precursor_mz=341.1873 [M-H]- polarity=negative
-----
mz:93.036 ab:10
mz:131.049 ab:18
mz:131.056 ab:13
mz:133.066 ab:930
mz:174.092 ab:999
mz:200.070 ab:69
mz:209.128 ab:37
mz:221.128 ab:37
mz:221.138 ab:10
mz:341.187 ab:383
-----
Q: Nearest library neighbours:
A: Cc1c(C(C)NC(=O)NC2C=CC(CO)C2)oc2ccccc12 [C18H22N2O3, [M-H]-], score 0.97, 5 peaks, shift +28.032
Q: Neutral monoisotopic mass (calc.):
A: 342.1943
Q: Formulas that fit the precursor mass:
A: C20H26N2O3 (+0.7 ppm), C14H27N6O2P (+3.7 ppm), C18H25F3N2O (+7.8 ppm), C12H27FN4O6 (+9.1 ppm), C16H30N4S2 (+9.9 ppm); 39 CHNOPSFCl formulas within 10 ppm
Q: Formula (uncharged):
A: C20H26N2O3
Q: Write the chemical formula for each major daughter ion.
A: 200.070 C12H10NO2-, 174.092 C11H12NO-, 133.066 C9H9O-
Q: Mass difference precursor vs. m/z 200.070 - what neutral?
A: C8H15NO
Q: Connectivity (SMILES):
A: Cc1c(C(C)NC(=O)NC2CCCC3OCCC23)oc2ccccc12
Q: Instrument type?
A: Bruker timsTOF Pro 2
Q: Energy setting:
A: stepped 20/40/60 eV
Q: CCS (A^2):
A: 190.3
